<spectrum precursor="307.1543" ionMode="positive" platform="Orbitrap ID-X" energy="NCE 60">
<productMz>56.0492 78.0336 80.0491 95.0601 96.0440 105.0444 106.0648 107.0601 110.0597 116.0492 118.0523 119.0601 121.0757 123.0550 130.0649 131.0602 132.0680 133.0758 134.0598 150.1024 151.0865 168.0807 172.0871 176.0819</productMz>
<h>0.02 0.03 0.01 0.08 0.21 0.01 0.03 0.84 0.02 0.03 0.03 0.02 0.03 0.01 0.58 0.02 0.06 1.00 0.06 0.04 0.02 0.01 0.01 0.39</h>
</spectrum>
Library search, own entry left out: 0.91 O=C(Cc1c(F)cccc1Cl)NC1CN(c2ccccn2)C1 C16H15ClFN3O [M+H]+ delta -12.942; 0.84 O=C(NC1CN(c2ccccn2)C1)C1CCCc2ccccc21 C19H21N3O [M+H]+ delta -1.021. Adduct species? [M+H]+. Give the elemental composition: C18H18N4O. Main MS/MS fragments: 176.0819 C9H10N3O+; 133.0758 C8H9N2+; 130.0649 C9H8N+; 107.0601 C6H7N2+; 96.0440 C5H6NO+. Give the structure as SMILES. O=C(Cc1c[nH]c2ccccc12)NC1CN(c2ccccn2)C1. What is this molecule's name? 2-(1H-indol-3-yl)-N-[1-(pyridin-2-yl)azetidin-3-yl]acetamide.
